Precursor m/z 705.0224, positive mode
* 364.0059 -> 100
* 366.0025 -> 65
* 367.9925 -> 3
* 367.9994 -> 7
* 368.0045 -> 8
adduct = [2M+Na]+
formula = C14H13Cl2N3OS
instrument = Bruker timsTOF Pro 2
collision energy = 20 eV
ccs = 273.6
